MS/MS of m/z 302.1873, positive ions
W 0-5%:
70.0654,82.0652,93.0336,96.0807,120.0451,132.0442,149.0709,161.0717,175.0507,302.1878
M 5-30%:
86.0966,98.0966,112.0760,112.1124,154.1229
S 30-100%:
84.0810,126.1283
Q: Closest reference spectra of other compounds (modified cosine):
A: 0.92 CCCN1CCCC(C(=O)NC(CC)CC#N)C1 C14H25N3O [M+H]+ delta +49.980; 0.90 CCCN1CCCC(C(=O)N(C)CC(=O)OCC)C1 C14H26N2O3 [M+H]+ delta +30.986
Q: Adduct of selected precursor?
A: [M+H]+
Q: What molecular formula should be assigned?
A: C17H23N3O2
Q: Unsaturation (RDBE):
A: 8
Q: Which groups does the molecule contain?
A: methoxy; tertiary amine; benzene ring; piperidine
Q: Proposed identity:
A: 3-[3-(2-methoxyphenyl)-1,2,4-oxadiazol-5-yl]-1-propylpiperidine
Q: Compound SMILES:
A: CCCN1CCCC(c2nc(-c3ccccc3OC)no2)C1
Q: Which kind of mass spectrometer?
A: Bruker timsTOF Pro 2
Q: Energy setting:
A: 40 eV
Q: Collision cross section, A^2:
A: 181.4
